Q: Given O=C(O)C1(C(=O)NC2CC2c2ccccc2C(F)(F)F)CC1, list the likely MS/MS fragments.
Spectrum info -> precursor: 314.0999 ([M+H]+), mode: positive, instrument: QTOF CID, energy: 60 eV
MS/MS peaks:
95.013 32 C5H3O2+
109.045 17 C7H6F+
115.055 100
133.045 39 C9H6F+
140.050 18
142.066 55
145.045 34
146.045 15
159.042 24 C8H6F3+
162.072 76
164.044 38
165.051 33 C10H7F2+
CCS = 163.8
